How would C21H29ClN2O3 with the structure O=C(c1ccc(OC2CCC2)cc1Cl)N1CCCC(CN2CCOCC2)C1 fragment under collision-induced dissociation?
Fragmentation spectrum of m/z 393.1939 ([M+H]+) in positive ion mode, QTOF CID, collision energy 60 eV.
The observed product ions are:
big peaks, > 30 %: 154.9900 | mid-size peaks, 5–30 %: 99.0004	126.9952 | small peaks, ≤ 5 %: 209.0373
CCS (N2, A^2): 195.5
